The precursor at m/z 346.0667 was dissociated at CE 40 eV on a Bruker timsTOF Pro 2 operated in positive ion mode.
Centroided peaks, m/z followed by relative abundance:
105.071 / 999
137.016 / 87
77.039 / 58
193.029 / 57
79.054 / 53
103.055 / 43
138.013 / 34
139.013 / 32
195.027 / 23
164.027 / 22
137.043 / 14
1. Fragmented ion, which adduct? [M+H]+
2. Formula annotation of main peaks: 105.071 C8H9+, 103.055 C8H7+, 79.054 C6H7+, 77.039 C6H5+
3. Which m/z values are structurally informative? 77.039 = phenyl
4. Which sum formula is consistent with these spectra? C18H16ClNO2S
5. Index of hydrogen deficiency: 11
6. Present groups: benzene ring; aryl chloride
7. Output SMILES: Cc1ccc(CS(=O)Cc2coc(-c3ccccc3Cl)n2)cc1
